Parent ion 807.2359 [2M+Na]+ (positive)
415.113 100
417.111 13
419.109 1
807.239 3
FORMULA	C19H24N2O3S2
PRECURSOR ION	C38H48N4NaO6S4+
INSTRUMENT	Bruker timsTOF Pro 2
COLLISION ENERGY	20 eV
CCS	281.2
